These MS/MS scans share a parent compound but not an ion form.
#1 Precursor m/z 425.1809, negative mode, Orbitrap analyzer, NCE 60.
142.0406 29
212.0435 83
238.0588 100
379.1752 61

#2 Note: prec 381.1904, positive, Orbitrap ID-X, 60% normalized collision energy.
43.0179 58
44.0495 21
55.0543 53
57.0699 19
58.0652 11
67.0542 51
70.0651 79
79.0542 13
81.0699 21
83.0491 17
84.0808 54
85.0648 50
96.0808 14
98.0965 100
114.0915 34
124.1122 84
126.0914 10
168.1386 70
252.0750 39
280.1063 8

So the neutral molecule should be 380.1827 from 425.1809 as [M+HCOO]-, 380.1831 from 381.1904 as [M+H]+.
Formula	C19H23F3N4O
Fragments	from the [M+HCOO]- precursor, 379.1752 C19H22F3N4O-, 238.0588 C11H7F3N3-, 212.0435 C9H5F3N3-, 142.0406 C8H4N3-
Smiles	FC(F)(F)c1nc(NC2CCN(CC3CCCO3)CC2)c2ccccc2n1
